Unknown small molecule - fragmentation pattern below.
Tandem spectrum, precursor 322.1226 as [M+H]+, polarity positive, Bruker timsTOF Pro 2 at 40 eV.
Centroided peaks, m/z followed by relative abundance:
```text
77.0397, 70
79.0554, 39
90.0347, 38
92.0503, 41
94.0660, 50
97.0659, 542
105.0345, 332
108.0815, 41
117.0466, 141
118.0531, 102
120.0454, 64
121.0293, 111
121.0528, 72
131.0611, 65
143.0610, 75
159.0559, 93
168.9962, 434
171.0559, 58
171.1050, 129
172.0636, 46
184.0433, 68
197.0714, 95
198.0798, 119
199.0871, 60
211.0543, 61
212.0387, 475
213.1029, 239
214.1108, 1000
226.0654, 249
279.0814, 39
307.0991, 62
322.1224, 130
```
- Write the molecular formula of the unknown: C15H19N3O3S
- SMILES: CN(C)S(=O)(=O)c1cccc(-c2nnc(C3CC3(C)C)o2)c1
